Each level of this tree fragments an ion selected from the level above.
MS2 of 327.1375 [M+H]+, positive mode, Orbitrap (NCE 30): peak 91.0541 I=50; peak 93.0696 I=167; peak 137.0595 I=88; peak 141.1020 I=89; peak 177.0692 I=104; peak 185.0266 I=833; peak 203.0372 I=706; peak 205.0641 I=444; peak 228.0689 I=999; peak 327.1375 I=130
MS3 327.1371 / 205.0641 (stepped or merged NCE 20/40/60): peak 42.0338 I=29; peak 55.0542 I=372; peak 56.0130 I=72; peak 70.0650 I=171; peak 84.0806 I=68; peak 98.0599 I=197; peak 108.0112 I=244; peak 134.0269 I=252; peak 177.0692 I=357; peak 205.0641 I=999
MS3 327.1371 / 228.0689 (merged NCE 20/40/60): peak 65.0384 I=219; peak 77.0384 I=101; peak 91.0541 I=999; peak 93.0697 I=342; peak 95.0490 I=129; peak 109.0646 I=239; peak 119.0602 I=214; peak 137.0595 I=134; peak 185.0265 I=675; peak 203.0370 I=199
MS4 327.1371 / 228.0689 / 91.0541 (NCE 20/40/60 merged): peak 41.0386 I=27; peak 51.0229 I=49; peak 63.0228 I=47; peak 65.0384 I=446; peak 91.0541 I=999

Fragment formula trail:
C15H23N2O4S+, minus C8H10O gives C7H13N2O3S+
C15H23N2O4S+, minus C5H9NO gives C10H14NO3S+, minus C3H7NO3S gives C7H7+
{"formula": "C15H22N2O4S", "name": "2-Methoxy-5,N-dimethyl-N-(2-oxo-2-pyrrolidin-1-yl-ethyl)-benzenesulfonamide", "smiles": "C1CCN(C(=O)CN(C)S(=O)(=O)c2cc(C)ccc2OC)C1"}
